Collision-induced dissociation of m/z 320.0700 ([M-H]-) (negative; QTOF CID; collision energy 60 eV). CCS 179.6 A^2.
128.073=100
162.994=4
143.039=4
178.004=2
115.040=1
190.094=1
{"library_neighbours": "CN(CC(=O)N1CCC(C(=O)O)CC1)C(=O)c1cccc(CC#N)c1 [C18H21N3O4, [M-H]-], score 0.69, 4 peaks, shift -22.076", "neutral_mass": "321.0768", "formula": "C16H16ClNO4", "precursor_ion": "C16H15ClNO4-", "groups": "carboxylic acid, amide, benzene ring, furan, aryl chloride", "name": "2-[2-(6-chloro-1-benzofuran-3-yl)acetamido]-3-cyclopropylpropanoic acid", "smiles": "O=C(Cc1coc2cc(Cl)ccc12)NC(CC1CC1)C(=O)O"}
